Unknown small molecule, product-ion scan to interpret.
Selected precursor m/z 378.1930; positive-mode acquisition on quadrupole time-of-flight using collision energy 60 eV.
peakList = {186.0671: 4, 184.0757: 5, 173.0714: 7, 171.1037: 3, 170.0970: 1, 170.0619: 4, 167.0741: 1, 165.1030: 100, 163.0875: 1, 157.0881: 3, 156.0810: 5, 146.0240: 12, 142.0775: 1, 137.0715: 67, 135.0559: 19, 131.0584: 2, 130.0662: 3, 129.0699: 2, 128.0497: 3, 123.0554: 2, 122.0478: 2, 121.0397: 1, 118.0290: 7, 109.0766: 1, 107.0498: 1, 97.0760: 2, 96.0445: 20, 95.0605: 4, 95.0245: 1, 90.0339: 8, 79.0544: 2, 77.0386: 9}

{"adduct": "[M+H]+", "formula": "C21H23N5O2", "smiles": "c1cc(NC(=O)c2cccc(NC(=O)c3cc(C(C)C)nn3CC)c2)ccn1"}
